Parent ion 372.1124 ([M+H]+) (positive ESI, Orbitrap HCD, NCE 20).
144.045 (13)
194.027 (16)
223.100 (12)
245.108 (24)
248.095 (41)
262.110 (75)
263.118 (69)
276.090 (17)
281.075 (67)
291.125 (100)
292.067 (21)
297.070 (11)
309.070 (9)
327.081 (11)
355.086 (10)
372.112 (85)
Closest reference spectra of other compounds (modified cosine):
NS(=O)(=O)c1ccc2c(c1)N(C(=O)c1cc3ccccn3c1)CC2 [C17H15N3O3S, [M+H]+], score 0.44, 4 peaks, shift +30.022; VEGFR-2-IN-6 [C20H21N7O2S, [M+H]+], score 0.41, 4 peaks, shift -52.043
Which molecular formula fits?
C17H17N5O3S
Which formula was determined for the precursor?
C17H18N5O3S+
For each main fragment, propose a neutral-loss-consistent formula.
355.086 C17H15N4O3S+, 291.125 C17H15N4O+, 194.027 C9H8NO2S+, 144.045 C9H6NO+
So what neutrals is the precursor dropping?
H3N (ammonia) to 355.086
Write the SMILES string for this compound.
Cc1cc(S(N)(=O)=O)cc(NC(=O)c2cccc(-n3ccnn3)c2)c1C
